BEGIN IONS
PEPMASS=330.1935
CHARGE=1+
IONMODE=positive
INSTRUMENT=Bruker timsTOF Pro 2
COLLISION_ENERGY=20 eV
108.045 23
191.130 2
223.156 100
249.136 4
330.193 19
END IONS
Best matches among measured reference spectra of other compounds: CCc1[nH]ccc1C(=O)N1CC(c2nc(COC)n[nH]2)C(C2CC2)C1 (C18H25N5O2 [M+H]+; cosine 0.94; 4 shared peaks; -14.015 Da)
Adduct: [M+H]+
Which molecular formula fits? C17H23N5O2
Compound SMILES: COCc1n[nH]c(C2CN(C(=O)c3cc[nH]c3C)CC2C2CC2)n1
